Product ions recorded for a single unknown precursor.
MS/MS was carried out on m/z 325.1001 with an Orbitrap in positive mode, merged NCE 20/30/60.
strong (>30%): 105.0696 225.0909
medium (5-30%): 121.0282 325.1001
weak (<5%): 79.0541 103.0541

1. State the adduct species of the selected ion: [M+H]+
2. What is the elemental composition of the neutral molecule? C18H16N2O2S
3. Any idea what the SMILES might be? O=C(Nc1nccs1)c1ccc(OCCc2ccccc2)cc1
